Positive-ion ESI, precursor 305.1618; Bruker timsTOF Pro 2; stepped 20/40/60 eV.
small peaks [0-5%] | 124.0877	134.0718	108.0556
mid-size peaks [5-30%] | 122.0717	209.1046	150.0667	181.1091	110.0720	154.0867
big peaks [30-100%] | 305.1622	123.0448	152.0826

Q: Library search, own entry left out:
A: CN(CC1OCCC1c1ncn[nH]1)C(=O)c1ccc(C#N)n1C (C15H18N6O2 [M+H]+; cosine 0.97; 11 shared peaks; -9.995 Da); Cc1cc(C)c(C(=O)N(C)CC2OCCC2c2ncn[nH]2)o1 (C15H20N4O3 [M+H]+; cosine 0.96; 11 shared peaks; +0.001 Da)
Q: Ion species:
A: [M+H]+
Q: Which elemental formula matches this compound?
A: C15H20N4O3
Q: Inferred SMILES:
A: c1(C)cc(C(=O)N(C)CC2OCCC2c2ncn[nH]2)oc1C
